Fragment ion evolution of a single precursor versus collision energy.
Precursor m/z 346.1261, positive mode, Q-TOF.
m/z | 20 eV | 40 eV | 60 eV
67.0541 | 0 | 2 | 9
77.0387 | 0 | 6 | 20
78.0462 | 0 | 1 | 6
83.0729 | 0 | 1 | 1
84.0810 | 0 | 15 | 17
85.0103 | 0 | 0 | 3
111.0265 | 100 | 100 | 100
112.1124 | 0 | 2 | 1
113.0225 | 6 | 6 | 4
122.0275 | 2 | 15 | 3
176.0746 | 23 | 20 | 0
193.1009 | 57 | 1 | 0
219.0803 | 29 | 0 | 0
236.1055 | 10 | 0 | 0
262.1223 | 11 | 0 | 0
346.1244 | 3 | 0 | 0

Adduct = [M+H]+
Fragments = 262.1223 C10H20N3O3S+; 219.0803 C8H15N2O3S+; 193.1009 C7H17N2O2S+; 176.0746 C7H14NO2S+; 122.0275 C3H8NO2S+; 111.0265 C6H7S+; 84.0810 C5H10N+
Formula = C14H23N3O3S2
Smiles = CCS(=O)(=O)N1CCC(NC(=O)NC(C)c2cccs2)CC1
